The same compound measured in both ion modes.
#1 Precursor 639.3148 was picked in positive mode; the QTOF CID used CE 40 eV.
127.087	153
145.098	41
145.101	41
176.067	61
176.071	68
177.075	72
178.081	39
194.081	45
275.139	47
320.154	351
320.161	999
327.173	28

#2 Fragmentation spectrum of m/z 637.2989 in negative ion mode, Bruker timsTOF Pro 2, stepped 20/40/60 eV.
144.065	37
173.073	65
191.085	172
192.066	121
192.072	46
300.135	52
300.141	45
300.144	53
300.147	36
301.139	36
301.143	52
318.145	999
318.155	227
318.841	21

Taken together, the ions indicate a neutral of 319.1538 from 639.3148 as [2M+H]+, 319.1531 from 637.2989 as [2M-H]-.
{"formula": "C16H21N3O4", "fragments": "from the [2M+H]+ precursor, 320.161 C16H22N3O4+, 275.139 C15H19N2O3+, 176.071 C10H10NO2+, 145.098 C6H13N2O2+, 127.087 C6H11N2O+", "smiles": "NC(=O)C1(O)CCCN(C(=O)c2cc3c([nH]c2=O)CCCC3)C1"}
